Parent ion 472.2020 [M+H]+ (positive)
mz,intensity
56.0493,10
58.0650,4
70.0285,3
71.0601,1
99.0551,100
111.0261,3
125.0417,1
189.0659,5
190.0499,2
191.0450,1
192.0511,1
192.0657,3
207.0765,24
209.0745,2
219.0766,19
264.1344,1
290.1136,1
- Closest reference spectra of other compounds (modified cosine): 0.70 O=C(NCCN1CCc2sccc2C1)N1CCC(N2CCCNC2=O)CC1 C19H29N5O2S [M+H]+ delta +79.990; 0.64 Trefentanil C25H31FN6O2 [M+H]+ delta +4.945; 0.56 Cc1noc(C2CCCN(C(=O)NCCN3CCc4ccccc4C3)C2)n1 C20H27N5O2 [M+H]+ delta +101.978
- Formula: C23H29N5O4S
- What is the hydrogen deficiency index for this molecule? 12
- What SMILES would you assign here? CCN(Cc1nc2cc(OC)c(OC)cc2c(=O)[nH]1)C(=O)NCCN1CCc2sccc2C1
- Instrument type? Orbitrap ID-X
- Collision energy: NCE 60%
